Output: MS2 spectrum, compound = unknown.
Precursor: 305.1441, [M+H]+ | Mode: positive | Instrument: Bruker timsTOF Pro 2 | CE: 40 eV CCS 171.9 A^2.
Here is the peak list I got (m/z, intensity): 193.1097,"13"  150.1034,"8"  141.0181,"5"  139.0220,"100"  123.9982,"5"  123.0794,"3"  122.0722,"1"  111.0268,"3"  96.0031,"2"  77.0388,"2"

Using [M+H]+, the arithmetic 305.1441 - 1.0073 gives 304.1368 Da for M.
Within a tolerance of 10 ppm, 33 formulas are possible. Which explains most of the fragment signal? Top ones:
C12H21FN4O2S -0.3 ppm, 100%
C13H25N2O2PS -2.0 ppm, 96%
C14H25ClN2OS -2.6 ppm, 96%
C15H20N4OS +3.4 ppm, 100%
C12H18F2N4O3 +7.0 ppm, 96%
Candidate C15H20N4OS preferred (+3.4 ppm, RDBE 8); candidates such as C12H21FN4O2S achieve the same coverage only with more heteroatom kinds.
Interpretation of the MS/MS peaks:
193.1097 C9H13N4O+, loss of C6H8S
150.1034 C8H12N3+, loss of C7H9NOS
139.0220 C7H7OS+, loss of C8H14N4
111.0268 C6H7S+, loss of C9H14N4O
This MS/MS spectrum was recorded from c1cc(CC)sc1C(=O)N1CCC(c2nncn2C)CC1, which has the formula C15H20N4OS.
